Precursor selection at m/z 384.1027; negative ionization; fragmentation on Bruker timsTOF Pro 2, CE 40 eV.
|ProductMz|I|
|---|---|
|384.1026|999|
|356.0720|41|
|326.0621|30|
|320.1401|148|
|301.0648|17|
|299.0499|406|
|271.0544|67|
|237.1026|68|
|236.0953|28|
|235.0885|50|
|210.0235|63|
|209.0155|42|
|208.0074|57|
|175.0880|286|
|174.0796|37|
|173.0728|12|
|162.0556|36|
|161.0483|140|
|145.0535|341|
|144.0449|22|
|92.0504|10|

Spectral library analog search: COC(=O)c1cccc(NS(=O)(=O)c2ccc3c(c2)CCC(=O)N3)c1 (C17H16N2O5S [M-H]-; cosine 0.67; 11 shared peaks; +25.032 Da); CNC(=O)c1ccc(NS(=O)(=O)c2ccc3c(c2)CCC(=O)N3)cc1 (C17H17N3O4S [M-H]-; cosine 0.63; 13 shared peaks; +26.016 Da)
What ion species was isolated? [M-H]-
Candidate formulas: C19H19N3O4S (+0.9 ppm), C19H17ClFN5O (-1.5 ppm), C15H19N3O9 (-5.6 ppm); 133 CHNOPSFCl formulas within 10 ppm
Empirical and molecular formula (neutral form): C19H19N3O4S
Best-matching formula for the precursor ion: C19H18N3O4S-
Annotate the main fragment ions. 299.0499 C15H11N2O3S-, 175.0880 C10H11N2O-, 145.0535 C9H7NO-
DBE: 12
Deduced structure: O=C1CCc2cc(S(=O)(=O)Nc3cccc(C(=O)NC4CC4)c3)ccc2N1
